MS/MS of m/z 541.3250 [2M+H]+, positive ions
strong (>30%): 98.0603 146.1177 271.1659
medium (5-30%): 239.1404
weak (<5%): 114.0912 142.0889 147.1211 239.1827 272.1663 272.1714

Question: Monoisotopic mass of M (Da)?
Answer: 270.1580
Question: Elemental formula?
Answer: C13H22N2O4
Question: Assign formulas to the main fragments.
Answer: 271.1659 C13H23N2O4+, 239.1404 C12H19N2O3+, 146.1177 C7H16NO2+, 98.0603 C5H8NO+
Question: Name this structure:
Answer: 5-[(2S,4S)-4-methoxy-2-(methoxymethyl)pyrrolidine-1-carbonyl]-1-methylpyrrolidin-2-one
Question: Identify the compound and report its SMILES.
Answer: C1CC(C(=O)N2CC(OC)CC2COC)N(C)C1=O
Question: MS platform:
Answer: Bruker timsTOF Pro 2
Question: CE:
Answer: 40 eV
Question: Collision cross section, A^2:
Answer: 244.4
